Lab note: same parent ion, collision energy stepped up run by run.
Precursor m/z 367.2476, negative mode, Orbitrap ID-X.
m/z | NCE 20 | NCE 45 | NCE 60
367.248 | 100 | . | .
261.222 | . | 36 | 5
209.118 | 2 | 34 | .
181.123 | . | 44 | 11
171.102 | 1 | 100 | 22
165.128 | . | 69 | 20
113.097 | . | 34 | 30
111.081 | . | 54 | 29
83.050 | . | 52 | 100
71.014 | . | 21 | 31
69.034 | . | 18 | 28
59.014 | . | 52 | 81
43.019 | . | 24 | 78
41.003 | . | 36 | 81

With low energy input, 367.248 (C21H35O5-) is the prominent product ion; with high energy input, 83.050 (C5H7O-) is.
Question: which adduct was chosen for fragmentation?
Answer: [M-H]-
Question: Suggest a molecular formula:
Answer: C21H36O5
Question: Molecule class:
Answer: Lipids and lipid-like molecules > Fatty Acyls > Eicosanoids
Question: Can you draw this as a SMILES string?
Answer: CCCCCC(C)(O)C=CC1C(O)CC(O)C1CC=CCCCC(=O)O
Question: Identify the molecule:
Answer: Carboprost
